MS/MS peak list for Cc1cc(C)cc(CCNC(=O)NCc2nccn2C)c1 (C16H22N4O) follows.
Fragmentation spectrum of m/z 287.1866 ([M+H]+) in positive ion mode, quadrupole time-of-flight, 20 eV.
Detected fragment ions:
#m/z  norm. int. [%]  annotation
95.061  55  C5H7N2+
112.087  72  C5H10N3+
138.067  100  C6H8N3O+
287.187  9  C16H23N4O+
Ion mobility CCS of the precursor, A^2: 165.1
